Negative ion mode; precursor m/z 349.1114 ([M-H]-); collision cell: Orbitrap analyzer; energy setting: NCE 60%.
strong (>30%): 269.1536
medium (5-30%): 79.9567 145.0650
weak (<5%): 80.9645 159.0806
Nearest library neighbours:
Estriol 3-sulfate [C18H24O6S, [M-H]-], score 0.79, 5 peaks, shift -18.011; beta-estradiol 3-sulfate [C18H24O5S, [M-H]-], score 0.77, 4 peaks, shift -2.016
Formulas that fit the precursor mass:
C18H22O5S (-0.3 ppm), C8H18ClF3N8O2 (-1.9 ppm), C11H22N6O3S2 (-2.3 ppm), C11H16F6N4O2 (+2.7 ppm); 49 CHNOPSFCl formulas within 5 ppm
Give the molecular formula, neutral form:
C18H22O5S
Which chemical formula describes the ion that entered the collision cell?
C18H21O5S-
Fragment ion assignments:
269.1536 C18H21O2-; 79.9567 O3S-
Ontology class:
Steroids and steroid derivatives / Sulfated steroids
Identify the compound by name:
Estrone sulfate
SMILES:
CC12CCC3c4ccc(OS(=O)(=O)O)cc4CCC3C1CCC2=O
From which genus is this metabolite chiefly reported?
Homo
